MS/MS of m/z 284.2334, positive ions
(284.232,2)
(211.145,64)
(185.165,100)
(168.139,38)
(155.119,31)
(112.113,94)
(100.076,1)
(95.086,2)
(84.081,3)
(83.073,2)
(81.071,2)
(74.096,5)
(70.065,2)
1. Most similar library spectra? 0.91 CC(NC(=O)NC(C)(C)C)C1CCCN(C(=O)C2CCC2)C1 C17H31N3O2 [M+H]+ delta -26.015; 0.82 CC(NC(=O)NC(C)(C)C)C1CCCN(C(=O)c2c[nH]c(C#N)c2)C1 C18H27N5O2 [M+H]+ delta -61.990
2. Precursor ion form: [M+H]+
3. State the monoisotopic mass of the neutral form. 283.2260
4. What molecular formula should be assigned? C15H29N3O2
5. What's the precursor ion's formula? C15H30N3O2+
6. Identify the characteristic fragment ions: 84.081 = tetrahydropyridinium (piperidine type)
7. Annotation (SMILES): CCC(=O)N1CCCC(C(C)NC(=O)NC(C)(C)C)C1
8. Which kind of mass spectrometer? Bruker timsTOF Pro 2
9. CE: 20/40/60 eV combined
10. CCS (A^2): 169.9
